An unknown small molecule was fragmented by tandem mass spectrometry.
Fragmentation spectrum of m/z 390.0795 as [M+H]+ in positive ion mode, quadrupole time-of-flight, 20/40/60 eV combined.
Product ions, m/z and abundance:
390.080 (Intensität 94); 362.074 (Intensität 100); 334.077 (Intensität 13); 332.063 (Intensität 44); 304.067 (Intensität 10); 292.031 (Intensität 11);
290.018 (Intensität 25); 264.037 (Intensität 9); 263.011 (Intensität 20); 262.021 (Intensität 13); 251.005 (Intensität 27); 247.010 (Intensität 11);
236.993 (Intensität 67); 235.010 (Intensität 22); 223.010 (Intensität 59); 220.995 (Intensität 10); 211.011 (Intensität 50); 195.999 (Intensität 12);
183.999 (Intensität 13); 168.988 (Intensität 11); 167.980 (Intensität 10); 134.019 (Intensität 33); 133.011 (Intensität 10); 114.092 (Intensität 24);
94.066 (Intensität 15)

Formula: C17H16ClN5O2S
Smiles: CC1(Cn2cc(C(=O)Nc3nc(-c4ccccc4Cl)cs3)nn2)COC1
